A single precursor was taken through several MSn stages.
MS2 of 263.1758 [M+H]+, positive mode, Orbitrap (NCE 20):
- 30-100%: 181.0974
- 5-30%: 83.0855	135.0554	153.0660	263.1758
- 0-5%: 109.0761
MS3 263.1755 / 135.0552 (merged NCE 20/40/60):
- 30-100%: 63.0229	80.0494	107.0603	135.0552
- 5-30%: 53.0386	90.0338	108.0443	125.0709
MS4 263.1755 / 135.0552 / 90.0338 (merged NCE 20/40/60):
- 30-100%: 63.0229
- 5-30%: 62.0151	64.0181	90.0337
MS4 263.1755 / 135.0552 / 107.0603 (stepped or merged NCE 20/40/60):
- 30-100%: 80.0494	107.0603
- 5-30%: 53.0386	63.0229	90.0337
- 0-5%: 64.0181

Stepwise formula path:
C15H23N2O2+, minus C8H16O gives C7H7N2O+, minus CH3NO gives C6H4N+
C15H23N2O2+, minus C8H16O gives C7H7N2O+, minus CO gives C6H7N2+
- Top-ranked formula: C15H22N2O2
- Molecular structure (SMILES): O=C(OCC)c1ccc(NC2CCCCC2)c(N)c1
- Proper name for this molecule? Ferrostatin-1
